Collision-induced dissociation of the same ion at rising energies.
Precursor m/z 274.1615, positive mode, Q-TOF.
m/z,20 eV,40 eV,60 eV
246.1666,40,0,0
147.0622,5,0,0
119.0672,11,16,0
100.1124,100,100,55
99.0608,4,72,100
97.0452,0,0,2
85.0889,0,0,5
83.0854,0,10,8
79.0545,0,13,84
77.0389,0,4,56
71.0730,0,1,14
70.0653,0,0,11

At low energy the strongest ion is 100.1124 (C6H14N+), but at high energy 99.0608 (C6H8F+) outgrows it.
ADDUCT	[M+H-NH3]+
FORMULA	C14H24F2N2O2
SMILES	N(C(=O)C1CCC(F)(F)CC1)C(CC)(C(N)=O)C(C)C
